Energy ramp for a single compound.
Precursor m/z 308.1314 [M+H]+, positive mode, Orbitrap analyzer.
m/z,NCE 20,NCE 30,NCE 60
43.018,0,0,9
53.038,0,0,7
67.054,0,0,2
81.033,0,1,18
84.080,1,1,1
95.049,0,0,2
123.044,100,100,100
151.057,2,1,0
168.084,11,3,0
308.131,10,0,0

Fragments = 168.084 C9H14NS+; 123.044 C7H7O2+; 81.033 C5H5O+
Formula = C16H21NO3S
Smiles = Cc1cc(C(=O)NCCC(CCO)c2cccs2)c(C)o1
